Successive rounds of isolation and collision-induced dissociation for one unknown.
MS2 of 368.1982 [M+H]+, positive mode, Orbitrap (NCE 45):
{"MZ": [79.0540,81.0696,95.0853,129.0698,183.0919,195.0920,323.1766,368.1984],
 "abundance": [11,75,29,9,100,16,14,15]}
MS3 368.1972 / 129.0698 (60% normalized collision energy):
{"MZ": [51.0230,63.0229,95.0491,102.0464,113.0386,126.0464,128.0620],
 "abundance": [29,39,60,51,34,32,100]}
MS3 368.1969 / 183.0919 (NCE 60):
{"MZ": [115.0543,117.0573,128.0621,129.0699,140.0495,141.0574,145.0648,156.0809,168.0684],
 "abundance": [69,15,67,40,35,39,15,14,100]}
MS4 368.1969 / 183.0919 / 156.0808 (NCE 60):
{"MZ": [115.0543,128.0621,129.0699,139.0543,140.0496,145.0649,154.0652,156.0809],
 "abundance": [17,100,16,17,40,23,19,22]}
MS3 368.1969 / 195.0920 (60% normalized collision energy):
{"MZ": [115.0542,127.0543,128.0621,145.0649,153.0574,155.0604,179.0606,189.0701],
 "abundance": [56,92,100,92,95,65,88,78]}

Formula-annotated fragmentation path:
C21H26N3O3+, minus C11H17N3O3 gives C10H9+
C21H26N3O3+, minus C9H15NO3 gives C12H11N2+, minus CHN gives C11H10N+
C21H26N3O3+, minus C8H15NO3 gives C13H11N2+
Formula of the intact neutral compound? C21H25N3O3. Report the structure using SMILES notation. Cc1nc(C)c(-c2ccc(C3CCC(CC(=O)O)CC3)cc2)nc1C(N)=O.
